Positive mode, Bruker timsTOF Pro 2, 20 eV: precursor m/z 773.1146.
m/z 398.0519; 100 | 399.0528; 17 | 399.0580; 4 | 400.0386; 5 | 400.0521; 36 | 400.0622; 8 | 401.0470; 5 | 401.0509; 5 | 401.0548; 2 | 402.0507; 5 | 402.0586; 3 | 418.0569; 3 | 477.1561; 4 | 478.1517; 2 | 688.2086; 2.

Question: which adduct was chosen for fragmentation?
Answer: [2M+Na]+
Question: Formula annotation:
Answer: C15H16ClF2N3O2S
Question: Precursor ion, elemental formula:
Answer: C30H32Cl2F4N6NaO4S2+
